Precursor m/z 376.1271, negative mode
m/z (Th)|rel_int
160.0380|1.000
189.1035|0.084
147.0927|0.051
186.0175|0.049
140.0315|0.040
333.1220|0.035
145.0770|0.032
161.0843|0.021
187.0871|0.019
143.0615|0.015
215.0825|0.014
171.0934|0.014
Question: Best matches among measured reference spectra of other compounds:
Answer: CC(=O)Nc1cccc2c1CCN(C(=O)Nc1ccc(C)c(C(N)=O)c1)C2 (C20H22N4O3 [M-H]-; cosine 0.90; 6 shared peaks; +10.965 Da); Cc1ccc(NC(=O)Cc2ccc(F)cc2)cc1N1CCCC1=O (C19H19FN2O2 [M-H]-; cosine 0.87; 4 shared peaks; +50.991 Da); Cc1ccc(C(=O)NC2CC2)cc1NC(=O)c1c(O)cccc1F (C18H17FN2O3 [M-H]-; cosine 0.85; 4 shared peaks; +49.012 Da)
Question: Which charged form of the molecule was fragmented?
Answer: [M-H]-
Question: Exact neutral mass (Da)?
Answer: 377.1351
Question: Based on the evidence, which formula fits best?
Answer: C19H18F3N3O2
Question: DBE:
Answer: 11
Question: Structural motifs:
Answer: amide, urea, benzene ring, trifluoromethyl
Question: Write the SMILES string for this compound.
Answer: CC(=O)Nc1cccc2c1CCN(C(=O)Nc1ccc(C(F)(F)F)cc1)C2
Question: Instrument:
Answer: Bruker timsTOF Pro 2
Question: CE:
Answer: 40 eV
Question: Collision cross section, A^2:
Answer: 193.2
